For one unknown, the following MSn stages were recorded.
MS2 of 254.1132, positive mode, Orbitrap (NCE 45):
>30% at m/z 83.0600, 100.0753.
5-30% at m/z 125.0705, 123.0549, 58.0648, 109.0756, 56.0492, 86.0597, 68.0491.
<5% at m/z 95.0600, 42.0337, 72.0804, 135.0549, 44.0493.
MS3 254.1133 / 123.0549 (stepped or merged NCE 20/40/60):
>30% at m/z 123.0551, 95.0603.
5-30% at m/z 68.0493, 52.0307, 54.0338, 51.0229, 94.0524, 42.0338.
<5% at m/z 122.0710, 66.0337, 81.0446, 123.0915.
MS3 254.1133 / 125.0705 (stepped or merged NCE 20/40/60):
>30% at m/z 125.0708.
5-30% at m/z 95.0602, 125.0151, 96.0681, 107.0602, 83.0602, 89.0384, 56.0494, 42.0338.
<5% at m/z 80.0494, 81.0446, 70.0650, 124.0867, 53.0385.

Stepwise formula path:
C11H16N3O4+, minus C5H9NO3 gives C6H7N2O+
C11H16N3O4+, minus C5H7NO3 gives C6H9N2O+
adduct	[M+H]+
formula	C11H15N3O4
smiles	n1ccc(C2C(C(=O)O)OCC(=O)N2CC)n1C
